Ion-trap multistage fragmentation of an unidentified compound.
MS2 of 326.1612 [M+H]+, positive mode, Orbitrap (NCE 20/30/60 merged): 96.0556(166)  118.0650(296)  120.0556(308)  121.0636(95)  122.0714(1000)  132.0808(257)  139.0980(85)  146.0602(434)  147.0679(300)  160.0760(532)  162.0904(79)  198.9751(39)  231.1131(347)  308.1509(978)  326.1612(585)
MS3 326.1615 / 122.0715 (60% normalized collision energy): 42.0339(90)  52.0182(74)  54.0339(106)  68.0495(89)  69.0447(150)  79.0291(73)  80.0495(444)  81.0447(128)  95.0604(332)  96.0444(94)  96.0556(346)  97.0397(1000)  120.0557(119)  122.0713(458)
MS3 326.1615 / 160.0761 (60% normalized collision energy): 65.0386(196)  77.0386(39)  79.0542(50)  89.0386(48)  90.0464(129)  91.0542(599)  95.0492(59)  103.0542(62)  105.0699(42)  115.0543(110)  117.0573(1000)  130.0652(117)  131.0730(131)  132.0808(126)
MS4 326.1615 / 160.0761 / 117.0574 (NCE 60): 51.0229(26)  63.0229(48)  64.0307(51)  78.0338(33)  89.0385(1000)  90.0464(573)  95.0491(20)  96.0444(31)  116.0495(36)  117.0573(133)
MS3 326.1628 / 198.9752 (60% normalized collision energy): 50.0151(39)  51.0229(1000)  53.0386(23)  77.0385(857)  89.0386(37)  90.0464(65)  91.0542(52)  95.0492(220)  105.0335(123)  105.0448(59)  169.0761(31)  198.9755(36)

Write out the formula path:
C17H20N5O2+, minus C11H12N2O2 gives C6H8N3+
C17H20N5O2+, minus C7H10N4O gives C10H10NO+, minus C2H3O gives C8H7N+
1. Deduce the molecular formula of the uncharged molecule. C17H19N5O2
2. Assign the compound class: Indoles and derivatives / N-alkylindoles
3. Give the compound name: 2-[(1-methyl-1H-indol-4-yl)oxy]-N-[2-(2-pyrimidinylamino)ethyl]acetamide
4. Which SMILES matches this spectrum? Cn1ccc2c(OCC(=O)NCCNc3ncccn3)cccc21
